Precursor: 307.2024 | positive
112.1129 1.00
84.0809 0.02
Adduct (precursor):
[M+H]+
Formulas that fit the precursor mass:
C17H26N2O3 (+2.6 ppm), C11H27N6O2P (+5.9 ppm), C17H26F4 (-6.3 ppm), C14H30N2O3S (-8.5 ppm); 14 CHNOPSFCl formulas within 10 ppm
Which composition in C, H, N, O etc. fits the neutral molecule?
C17H26N2O3
Give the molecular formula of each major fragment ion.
112.1129 C7H14N+
Suggested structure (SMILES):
CC1CCCCN1CC(=O)NCCOc1ccccc1OC
Instrument:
Bruker timsTOF Pro 2
Collision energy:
40 eV
Collision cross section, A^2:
172.1
